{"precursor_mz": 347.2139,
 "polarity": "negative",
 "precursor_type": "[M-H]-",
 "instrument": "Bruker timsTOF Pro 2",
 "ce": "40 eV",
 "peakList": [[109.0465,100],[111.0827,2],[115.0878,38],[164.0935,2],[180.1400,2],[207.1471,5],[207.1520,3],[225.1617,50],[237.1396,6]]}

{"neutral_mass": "348.2213", "fragments": "237.1396 C16H17N2-, 225.1617 C12H21N2O2-, 115.0878 C5H11N2O-, 109.0465 C7H6F-", "formula": "C20H29FN2O2", "rdbe": "7", "smiles": "CC(C)C(NC(=O)C1CCCCC1)C(=O)NCCc1cccc(F)c1", "name": "2-(cyclohexylformamido)-N-[2-(3-fluorophenyl)ethyl]-3-methylbutanamide"}
